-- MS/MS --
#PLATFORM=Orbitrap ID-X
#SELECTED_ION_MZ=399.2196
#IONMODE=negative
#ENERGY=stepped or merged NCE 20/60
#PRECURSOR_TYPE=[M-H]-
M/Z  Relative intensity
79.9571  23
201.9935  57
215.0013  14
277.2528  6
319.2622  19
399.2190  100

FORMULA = C21H36O5S
GROUPS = phenol, sulfate ester, benzene ring, long alkyl chain
SMILES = C(CCCCCCC(C)C)CCCCCc1cc(O)cc(OS(=O)(=O)O)c1
NAME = Panosialin wA
